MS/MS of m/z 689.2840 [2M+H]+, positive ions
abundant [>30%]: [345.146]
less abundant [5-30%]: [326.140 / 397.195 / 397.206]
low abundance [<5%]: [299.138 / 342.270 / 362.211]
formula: C18H20N2O5
fragments: 345.146 C18H21N2O5+; 299.138 C17H19N2O3+
smiles: C1CC(C(=O)O)N(C(=O)c2coc3c(C)cccc23)CC1C(=O)NC
instrument: Bruker timsTOF Pro 2
collision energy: 20 eV
ccs: 268.6
